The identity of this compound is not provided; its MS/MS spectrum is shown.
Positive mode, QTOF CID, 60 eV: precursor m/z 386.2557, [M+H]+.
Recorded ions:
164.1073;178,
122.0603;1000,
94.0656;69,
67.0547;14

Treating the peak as [M+H]+ leaves a neutral of 386.2557 - 1.0073 = 385.2484 Da.
formula_candidates=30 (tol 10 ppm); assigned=C21H31N5O2; error=+1.7 ppm; rdbe=9
Consistent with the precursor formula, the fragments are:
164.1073 C10H14NO+, loss of C11H18N4O
122.0603 C7H8NO+, loss of C14H24N4O
94.0656 C6H8N+, loss of C15H24N4O2
The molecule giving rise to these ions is Cc1cc(C(=O)N2CCCN(Cc3noc(C4CC4)n3)CC2)c(C)n1C(C)C (C21H31N5O2).
